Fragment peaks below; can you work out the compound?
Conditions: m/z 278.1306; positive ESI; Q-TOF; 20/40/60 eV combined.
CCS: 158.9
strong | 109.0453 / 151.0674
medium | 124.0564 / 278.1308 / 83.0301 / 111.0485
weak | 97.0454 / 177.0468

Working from [M+H]+: M = 278.1306 - 1.0073 = 277.1233 Da.
10 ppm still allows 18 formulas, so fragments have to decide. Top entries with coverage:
C14H16FN3O2 +2.4 ppm, 94%
C12H21FNO3P -3.6 ppm, 76%
C7H13F2N9O +8.0 ppm, 94%
Tied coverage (C14H16FN3O2 / C7H13F2N9O). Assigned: C14H16FN3O2 | +2.4 ppm | RDBE 8
Subformula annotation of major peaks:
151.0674 C8H8FN2+, loss of C6H9NO2
109.0453 C7H6F+, loss of C7H11N3O2; fluorobenzyl
97.0454 C6H6F+, loss of C8H11N3O2
Substructures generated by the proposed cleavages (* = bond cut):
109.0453 *Cc1ccc(F)cc1
97.0454 *c1ccc(F)cc1
The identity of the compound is Fc1ccc(Cc2noc(NCC3CCCO3)n2)cc1, formula C14H16FN3O2.
